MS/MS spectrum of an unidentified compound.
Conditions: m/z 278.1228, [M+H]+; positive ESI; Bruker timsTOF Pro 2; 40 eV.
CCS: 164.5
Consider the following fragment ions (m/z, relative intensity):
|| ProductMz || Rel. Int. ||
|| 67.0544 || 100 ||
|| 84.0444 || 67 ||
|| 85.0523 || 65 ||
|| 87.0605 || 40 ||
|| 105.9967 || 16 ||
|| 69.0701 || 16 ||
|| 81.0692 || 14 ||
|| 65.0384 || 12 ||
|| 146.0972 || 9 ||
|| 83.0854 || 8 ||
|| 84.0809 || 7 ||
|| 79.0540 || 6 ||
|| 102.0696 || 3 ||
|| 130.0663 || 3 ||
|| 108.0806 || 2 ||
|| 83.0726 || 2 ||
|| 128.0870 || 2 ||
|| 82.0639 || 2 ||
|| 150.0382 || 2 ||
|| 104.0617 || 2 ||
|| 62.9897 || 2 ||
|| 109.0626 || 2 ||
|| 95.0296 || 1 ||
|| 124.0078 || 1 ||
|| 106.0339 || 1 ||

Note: [M+H]+ assumed; M = 278.1228 - 1.0073 = 277.1155 Da.
formula_candidates=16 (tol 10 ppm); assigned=C12H20FNO3S; error=+2.6 ppm; rdbe=3
Product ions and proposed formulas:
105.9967 C2H4NO2S+, loss of C10H17FO
87.0605 C5H8F+, loss of C7H13NO3S
85.0523 C4H7NO+, loss of C8H14FO2S
84.0444 C4H6NO+, loss of C8H15FO2S
69.0701 C5H9+, loss of C7H12FNO3S
67.0544 C5H7+, loss of C7H14FNO3S
65.0384 C5H5+, loss of C7H16FNO3S
Our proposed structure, C1(S(=O)(=O)CC(=O)NC2CC(CF)C2)CCCC1, matches the formula C12H20FNO3S.
